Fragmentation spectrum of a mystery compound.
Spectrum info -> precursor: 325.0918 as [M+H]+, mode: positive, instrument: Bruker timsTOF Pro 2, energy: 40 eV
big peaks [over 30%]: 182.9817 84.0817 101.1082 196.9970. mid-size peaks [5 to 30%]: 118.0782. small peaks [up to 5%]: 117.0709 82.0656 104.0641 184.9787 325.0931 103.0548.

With [M+H]+ as the ion type, we get M = 325.0918 - 1.0073 = 324.0845.
Allowing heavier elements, C15H21BrN2O fits at +2.5 ppm (RDBE 6).
With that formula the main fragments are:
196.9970 C9H10Br+, loss of C6H12N2O
182.9817 C8H8Br+, loss of C7H14N2O
118.0782 C9H10+, loss of C6H12BrN2O
101.1082 C5H13N2+, loss of C10H9BrO
84.0817 C5H10N+, loss of C10H12BrNO
These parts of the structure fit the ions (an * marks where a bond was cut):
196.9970 *CCc1ccc(Br)c(C)c1
182.9817 *Cc1ccc(Br)c(C)c1
118.0782 *CCc1ccc(*)c(C)c1
101.1082 *N1CCC(CN)C1
We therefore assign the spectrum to Cc1cc(CCC(=O)N2CCC(CN)C2)ccc1Br, a compound of formula C15H21BrN2O.
